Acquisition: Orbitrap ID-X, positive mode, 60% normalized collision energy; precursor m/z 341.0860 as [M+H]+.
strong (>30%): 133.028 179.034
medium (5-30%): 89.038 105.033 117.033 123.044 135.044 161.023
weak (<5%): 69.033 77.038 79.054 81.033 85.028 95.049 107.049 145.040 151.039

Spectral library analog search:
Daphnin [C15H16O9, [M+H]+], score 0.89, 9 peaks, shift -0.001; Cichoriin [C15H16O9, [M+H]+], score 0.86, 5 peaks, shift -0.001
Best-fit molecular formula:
C15H16O9
Class-specific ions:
77.038 = phenyl
How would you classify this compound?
Phenylpropanoids and polyketides > Coumarins and derivatives > Coumarin glycosides
To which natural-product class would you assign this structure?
Shikimates and Phenylpropanoids; Coumarins; Simple coumarins
Substructures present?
phenol; alcohol; glycoside; benzene ring
Canonical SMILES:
O=c1ccc2ccc(O)c(OC3OC(CO)C(O)C(O)C3O)c2o1
Name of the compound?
Daphnetin-8-glucoside
Which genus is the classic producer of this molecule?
Daphne
